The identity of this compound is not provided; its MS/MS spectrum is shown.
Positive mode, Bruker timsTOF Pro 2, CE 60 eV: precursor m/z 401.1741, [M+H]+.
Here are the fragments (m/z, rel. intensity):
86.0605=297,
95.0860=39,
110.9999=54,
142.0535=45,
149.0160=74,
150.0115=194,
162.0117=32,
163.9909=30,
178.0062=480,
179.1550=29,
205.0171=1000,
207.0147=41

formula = C21H25ClN4O2
groups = amide, benzene ring, piperazine, pyrazole, aryl chloride
smiles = CC(=O)N1CCN(C(=O)c2c[nH]nc2-c2cccc(Cl)c2)CC12CCCCC2
